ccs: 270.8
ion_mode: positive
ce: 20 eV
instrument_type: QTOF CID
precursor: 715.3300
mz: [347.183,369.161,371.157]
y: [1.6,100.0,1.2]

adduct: [2M+Na]+
neutral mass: 346.1715
formula: C19H26N2O2S
fragments: 369.161 C19H26N2NaO2S+
